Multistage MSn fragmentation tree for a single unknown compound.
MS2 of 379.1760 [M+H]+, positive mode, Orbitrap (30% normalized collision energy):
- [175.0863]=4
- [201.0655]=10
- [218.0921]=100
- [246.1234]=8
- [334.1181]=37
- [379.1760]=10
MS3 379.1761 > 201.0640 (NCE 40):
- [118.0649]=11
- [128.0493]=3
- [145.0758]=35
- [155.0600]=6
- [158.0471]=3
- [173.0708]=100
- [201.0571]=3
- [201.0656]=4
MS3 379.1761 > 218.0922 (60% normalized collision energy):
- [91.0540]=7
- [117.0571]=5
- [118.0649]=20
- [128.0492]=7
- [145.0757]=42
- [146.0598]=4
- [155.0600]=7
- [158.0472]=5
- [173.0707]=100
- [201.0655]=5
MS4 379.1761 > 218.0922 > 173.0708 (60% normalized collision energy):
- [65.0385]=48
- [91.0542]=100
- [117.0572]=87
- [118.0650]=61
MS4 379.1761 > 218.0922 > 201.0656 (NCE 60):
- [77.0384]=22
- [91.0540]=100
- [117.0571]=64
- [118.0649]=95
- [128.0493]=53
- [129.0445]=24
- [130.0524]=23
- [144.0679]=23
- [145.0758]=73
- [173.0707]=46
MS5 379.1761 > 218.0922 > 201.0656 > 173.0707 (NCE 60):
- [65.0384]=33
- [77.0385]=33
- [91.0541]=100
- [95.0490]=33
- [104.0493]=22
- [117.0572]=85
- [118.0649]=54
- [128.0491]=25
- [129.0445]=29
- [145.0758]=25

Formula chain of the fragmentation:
C21H23N4O3+ -(C10H11NO)-> C11H12N3O2+ -(CH3NO)-> C10H9N2O+
C21H23N4O3+ -(C10H11NO)-> C11H12N3O2+ -(H3N)-> C11H9N2O2+ -(CO)-> C10H9N2O+
1. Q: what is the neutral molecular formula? C21H22N4O3
2. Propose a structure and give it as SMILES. CCOc1ncc(C)c2c1C(c1ccc(C#N)cc1OC)C(C(N)=O)=C(C)N2
3. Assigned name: Finerenone
